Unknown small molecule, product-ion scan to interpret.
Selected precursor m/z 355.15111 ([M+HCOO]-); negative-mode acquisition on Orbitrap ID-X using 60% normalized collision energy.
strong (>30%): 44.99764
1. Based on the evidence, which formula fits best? C15H22N2O5
2. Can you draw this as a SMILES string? COC(=O)C1CC(O)CN1C(=O)C(c1cc(C)no1)C(C)C
